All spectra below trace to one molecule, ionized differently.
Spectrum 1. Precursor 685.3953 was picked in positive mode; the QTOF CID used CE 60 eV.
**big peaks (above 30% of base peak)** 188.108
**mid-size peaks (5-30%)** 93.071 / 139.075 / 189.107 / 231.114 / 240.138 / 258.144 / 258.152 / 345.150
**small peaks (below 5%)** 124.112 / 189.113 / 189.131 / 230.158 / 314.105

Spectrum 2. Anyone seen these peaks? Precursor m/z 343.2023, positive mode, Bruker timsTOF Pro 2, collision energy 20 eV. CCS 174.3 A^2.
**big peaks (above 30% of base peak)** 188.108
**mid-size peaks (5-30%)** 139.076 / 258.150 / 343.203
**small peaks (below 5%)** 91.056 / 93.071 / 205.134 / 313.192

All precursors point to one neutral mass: 342.1940 from 685.3953 as [2M+H]+; 342.1950 from 343.2023 as [M+H]+.
formula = C20H26N2O3
fragments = from the [M+H]+ precursor, 258.150 C16H20NO2+, 205.134 C12H17N2O+, 188.108 C12H14NO+, 139.076 C8H11O2+, 93.071 C7H9+
smiles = O=C(NCc1ccc(CN2CCCC2=O)cc1)C1CC12CCOCC2
name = N-({4-[(2-oxopyrrolidin-1-yl)methyl]phenyl}methyl)-6-oxaspiro[2.5]octane-1-carboxamide
